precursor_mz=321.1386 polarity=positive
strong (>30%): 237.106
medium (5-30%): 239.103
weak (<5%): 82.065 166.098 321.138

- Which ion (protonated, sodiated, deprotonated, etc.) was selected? [M+H]+
- State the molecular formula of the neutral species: C15H20N4O2S
- Fragment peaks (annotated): 237.106 C12H17N2OS+; 82.065 C5H8N+
- Enter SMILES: Cc1nc(C2CCCN2CC(=O)NCCc2ccsc2)no1
- What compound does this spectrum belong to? 2-[2-(5-methyl-1,2,4-oxadiazol-3-yl)pyrrolidin-1-yl]-N-[2-(thiophen-3-yl)ethyl]acetamide
- Instrument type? Bruker timsTOF Pro 2
- Energy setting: 20 eV
- Collision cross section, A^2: 175.2
